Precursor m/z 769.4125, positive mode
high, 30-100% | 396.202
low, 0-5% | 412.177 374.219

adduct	[2M+Na]+
neutral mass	373.2114
formula	C19H27N5O3
instrument	Bruker timsTOF Pro 2
collision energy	40 eV
ccs	276.0
